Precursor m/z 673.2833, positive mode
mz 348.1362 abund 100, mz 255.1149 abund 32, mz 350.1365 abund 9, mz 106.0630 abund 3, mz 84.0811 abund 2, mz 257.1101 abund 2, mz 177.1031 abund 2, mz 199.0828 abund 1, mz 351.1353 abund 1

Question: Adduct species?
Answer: [2M+Na]+
Question: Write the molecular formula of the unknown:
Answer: C15H23N3O3S
Question: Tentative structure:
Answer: O=C(c1ccc[nH]1)N1CCCC(S(=O)(=O)NC2CCCC2)C1
Question: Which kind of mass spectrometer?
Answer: Bruker timsTOF Pro 2
Question: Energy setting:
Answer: 60 eV
Question: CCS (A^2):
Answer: 250.4
